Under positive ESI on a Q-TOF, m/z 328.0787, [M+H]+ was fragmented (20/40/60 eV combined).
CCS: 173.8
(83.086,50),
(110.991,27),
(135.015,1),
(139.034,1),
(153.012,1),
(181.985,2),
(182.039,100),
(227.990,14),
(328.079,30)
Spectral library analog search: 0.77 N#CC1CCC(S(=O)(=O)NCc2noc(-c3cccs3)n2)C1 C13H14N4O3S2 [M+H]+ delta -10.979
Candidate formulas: C13H17N3O3S2 (+0.9 ppm), C15H16Cl2FN3 (+2.7 ppm), C16H13F4NS (+2.9 ppm), C12H22ClNO3S2 (-4.7 ppm), C12H16ClF2NO5 (+8.9 ppm); 74 CHNOPSFCl formulas within 10 ppm
Molecular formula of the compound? C13H17N3O3S2
Please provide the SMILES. CC1(CS(=O)(=O)NCc2noc(-c3cccs3)n2)CCC1
